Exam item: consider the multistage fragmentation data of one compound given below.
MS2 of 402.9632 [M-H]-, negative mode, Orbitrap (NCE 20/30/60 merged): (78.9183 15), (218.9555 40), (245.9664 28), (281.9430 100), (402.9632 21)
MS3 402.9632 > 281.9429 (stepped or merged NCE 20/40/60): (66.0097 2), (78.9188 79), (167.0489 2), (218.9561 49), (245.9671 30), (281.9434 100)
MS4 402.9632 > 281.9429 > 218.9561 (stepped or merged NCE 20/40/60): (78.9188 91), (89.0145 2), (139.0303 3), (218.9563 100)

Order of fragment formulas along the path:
C13H13BrClN4O2S- -(C3H7NO2S)-> C10H6BrClN3-
Which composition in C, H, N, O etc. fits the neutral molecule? C13H14BrClN4O2S. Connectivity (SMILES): CCCNS(=O)(=O)Nc1ncnc(Cl)c1-c1ccc(Br)cc1.
